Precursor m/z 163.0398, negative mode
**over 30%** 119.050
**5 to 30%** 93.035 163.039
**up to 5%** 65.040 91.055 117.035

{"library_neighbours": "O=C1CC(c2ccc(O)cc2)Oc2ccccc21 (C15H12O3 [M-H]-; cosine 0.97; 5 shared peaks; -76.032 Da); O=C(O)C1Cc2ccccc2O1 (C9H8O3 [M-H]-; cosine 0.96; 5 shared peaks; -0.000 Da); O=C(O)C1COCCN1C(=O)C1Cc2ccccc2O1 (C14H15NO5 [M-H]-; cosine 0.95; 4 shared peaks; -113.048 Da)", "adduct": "[M-H]-", "neutral_mass": "164.0473", "candidate_formulas": "C7H10F2S (-0.3 ppm), C9H8O3 (-1.6 ppm), C4H9ClN4O (+3.6 ppm)", "formula": "C9H8O3", "fragments": "119.050 C8H7O-; 93.035 C6H5O-", "np_class": "Shikimates and Phenylpropanoids; Phenylpropanoids (C6-C3)", "groups": "carboxylic acid, phenol, benzene ring", "smiles": "O=C(O)C=Cc1ccc(O)cc1", "name": "p-coumaric acid", "reported_from": "Olea europaea, Vitis vinifera, Malus pumila and 293 more", "instrument": "Orbitrap ID-X, MSn scans merged into one pseudo-MS2", "collision_energy": "NCE 20/30/40/60 merged"}
